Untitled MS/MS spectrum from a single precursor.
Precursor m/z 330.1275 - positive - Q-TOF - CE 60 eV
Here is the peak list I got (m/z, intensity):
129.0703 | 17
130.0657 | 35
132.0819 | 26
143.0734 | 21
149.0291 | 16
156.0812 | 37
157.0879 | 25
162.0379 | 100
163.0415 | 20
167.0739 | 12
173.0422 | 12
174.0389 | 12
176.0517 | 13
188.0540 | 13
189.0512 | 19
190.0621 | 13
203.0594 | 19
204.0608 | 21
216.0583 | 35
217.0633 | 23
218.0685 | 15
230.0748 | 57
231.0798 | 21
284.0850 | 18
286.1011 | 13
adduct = [M+H]+
neutral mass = 329.1198
fragments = 230.0748 C12H12N3S+, 216.0583 C11H10N3S+, 130.0657 C9H8N+
formula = C17H19N3O2S
rdbe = 10
smiles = O=C1CCCc2cc(-c3csc(N4CCOCC4)n3)ccc2N1
